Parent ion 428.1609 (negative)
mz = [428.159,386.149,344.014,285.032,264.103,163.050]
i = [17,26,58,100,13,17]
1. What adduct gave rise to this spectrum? [M-H]-
2. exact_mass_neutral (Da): 429.1689
3. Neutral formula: C25H23N3O4
4. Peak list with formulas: 386.149 C23H20N3O3-; 264.103 C17H14NO2-
5. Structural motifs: amide; methoxy; benzene ring; pyridine; furan
6. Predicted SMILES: COc1ccc(-c2cc(C(=O)NN=C(C)c3ccc(C)o3)c3ccccc3n2)c(OC)c1
7. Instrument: Orbitrap ID-X
8. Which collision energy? 30% (normalized)
